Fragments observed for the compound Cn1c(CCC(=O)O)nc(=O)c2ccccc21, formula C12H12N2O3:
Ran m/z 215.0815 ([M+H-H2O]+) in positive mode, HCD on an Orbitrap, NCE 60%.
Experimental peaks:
mass/charge = 54.0337, 55.0177, 68.0493, 92.0492, 95.0490, 104.0493, 105.0332, 115.0540, 116.0494, 120.0443, 132.0443, 144.0808, 146.0599, 150.0548, 187.0865
Rel. Int. = 8, 17, 34, 14, 16, 13, 13, 10, 7, 13, 100, 10, 14, 24, 73
ion = -, C3H3O+, -, -, -, -, -, -, -, -, -, -, -, -, C11H11N2O+
